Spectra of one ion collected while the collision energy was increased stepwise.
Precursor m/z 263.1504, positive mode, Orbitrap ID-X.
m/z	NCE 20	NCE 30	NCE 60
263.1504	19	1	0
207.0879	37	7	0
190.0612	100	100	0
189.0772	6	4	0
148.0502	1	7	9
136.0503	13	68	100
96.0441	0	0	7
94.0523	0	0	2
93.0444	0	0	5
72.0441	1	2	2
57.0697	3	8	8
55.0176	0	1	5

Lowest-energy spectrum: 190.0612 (C9H8N3O2+) on top. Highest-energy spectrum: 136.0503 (C6H6N3O+) on top.
Adduct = [M+H]+
Fragments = 207.0879 C9H11N4O2+; 190.0612 C9H8N3O2+; 136.0503 C6H6N3O+
Formula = C13H18N4O2
Smiles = CC(C)(C)NC(=O)CCn1nc2ccccn2c1=O
